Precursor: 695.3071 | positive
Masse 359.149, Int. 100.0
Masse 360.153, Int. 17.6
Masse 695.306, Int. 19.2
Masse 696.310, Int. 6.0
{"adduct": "[2M+Na]+", "neutral_mass": "336.1586", "formula": "C19H20N4O2", "instrument": "Bruker timsTOF Pro 2", "collision_energy": "20 eV", "ccs": "249.9"}
